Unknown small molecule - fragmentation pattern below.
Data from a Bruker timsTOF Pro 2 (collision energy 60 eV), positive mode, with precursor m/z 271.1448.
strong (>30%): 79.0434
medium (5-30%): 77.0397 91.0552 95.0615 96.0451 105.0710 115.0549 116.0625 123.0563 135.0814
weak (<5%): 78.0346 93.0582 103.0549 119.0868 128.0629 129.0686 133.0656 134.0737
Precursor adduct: [M+H]+
How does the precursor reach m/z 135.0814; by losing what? C7H8N2O
Notable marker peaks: 91.0552 = benzyl/tropylium; 77.0397 = phenyl
Elemental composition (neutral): C16H18N2O2
SMILES: Cc1cc(CCNC(=O)c2ccncc2)cc(C)c1O
